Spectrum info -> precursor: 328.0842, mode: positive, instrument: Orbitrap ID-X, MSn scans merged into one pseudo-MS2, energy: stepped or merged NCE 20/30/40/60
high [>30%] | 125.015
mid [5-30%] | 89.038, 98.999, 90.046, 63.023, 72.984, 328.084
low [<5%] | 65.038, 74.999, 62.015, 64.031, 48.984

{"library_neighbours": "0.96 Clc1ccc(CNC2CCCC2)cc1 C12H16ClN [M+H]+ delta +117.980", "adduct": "[M+H]+", "formula": "C17H14ClN3O2", "diagnostic_ions": "125.015 = chlorobenzyl", "groups": "ester, benzene ring, aryl chloride", "smiles": "Cc1c(C(=O)OCc2ccccc2Cl)nnn1-c1ccccc1"}
